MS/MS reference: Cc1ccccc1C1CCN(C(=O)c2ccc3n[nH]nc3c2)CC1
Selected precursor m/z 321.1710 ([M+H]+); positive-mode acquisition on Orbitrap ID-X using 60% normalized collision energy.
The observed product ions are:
90.033 = 0.164 (C6H4N+), 105.069 = 1.000 (C8H9+), 117.069 = 0.211 (C9H9+), 118.028 = 0.455, 129.069 = 0.144 (C10H9+), 131.085 = 0.288 (C10H11+), 144.093 = 0.171 (C11H12+), 146.034 = 0.497 (C7H4N3O+)
